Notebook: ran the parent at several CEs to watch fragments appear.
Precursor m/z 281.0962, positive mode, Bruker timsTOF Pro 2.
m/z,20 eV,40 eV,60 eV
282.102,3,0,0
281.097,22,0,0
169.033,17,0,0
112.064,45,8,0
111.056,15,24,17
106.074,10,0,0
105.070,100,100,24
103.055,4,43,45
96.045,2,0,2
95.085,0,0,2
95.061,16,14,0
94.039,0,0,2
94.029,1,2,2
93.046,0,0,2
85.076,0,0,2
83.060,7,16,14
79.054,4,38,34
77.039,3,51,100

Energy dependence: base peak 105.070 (C8H9+) at low CE -> 77.039 (C6H5+) at high CE.
- What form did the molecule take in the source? [M+H]+
- Top-ranked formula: C13H16N2O3S
- Chemical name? 2-ethyl-N-[2-(1,2-oxazol-4-yl)ethyl]benzene-1-sulfonamide
- Structure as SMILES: CCc1ccccc1S(=O)(=O)NCCc1cnoc1
